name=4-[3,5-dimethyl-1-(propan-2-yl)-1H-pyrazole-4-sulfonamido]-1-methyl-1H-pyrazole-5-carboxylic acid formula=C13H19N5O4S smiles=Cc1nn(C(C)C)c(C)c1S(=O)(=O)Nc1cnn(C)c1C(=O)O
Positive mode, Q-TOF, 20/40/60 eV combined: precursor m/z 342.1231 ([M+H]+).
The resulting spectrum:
strong (>30%): 124.0512 159.0231 201.0701 342.1238
medium (5-30%): 96.0688 138.1161 141.0539 144.0358
CCS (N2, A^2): 173.7
